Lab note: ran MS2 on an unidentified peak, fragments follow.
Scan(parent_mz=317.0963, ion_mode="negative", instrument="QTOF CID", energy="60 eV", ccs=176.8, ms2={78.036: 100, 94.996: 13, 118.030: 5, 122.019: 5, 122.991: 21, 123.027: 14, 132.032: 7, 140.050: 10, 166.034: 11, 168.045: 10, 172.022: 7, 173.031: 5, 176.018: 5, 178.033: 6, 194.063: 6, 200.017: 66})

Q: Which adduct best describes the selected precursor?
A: [M-H]-
Q: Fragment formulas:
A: 194.063 C10H12NOS-; 178.033 C9H8NOS-; 166.034 C8H8NOS-; 132.032 C7H4N2O-; 123.027 C7H7S-; 118.030 C7H4NO-; 94.996 C5H3S-; 78.036 C5H4N-
Q: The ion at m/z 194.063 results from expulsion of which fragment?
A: C6H5NO2
Q: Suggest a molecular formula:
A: C16H18N2O3S
Q: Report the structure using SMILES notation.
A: CCN(C(=O)c1cncc(C(=O)O)c1)C(C)Cc1ccsc1
Q: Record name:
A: 5-{ethyl[1-(thiophen-3-yl)propan-2-yl]carbamoyl}pyridine-3-carboxylic acid
